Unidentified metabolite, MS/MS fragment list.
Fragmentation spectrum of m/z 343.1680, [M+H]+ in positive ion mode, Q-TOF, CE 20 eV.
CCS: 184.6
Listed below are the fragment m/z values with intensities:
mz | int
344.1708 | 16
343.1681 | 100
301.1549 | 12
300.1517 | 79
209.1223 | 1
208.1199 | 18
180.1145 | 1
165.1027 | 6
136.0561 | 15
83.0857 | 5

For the [M+H]+ case the neutral comes to 343.1680 - 1.0073 = 342.1607 Da.
We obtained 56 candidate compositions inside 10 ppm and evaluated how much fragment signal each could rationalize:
C17H19FN6O +0.8 ppm, 89%
C15H29F2O2PS +3.9 ppm, 89%
C16H23FN2O5 +4.7 ppm, 89%
C12H22N8O2S +6.1 ppm, 89%
C17H19FN6O and C16H23FN2O5 explain the fragments about equally well. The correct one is C17H19FN6O (+0.8 ppm, RDBE 11).
So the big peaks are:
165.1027 C9H13N2O+, loss of C8H7FN4
83.0857 C6H11+, loss of C11H9FN6O
Fragment-to-structure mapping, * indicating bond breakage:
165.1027 *Cc1noc(C2CCCCC2)n1
83.0857 *C1CCCCC1
Pretty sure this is 2-[(5-cyclohexyl-1,2,4-oxadiazol-3-yl)methyl]-5-(4-fluoro-3-methylphenyl)-2H-1,2,3,4-tetrazole, C17H19FN6O, SMILES Cc1cc(-c2nnn(Cc3noc(C4CCCCC4)n3)n2)ccc1F.
